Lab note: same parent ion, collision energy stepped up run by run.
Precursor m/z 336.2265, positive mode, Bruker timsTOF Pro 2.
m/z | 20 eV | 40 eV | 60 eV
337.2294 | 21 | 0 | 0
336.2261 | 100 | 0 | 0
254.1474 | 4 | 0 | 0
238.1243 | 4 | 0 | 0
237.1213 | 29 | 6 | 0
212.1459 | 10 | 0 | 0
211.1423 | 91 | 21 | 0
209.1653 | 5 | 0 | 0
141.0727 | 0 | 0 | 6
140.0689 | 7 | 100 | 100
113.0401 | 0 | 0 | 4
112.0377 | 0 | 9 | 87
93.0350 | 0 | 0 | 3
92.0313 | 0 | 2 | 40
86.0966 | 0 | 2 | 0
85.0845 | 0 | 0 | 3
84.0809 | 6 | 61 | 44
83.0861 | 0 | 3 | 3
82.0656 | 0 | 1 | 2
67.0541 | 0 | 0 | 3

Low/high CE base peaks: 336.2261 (C16H29F3N3O+) / 140.0689 (C5H9F3N+).
- Note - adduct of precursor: [M+H]+
- Label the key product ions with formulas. 237.1213 C10H16F3N2O+; 211.1423 C9H18F3N2+; 140.0689 C5H9F3N+; 112.0377 C3H5F3N+; 92.0313 C3H4F2N+; 84.0809 C5H10N+
- Composition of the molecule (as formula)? C16H28F3N3O
- Canonical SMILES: C(=O)(NC1CCCCC1)N1CCC(CN(CC)CC(F)(F)F)C1
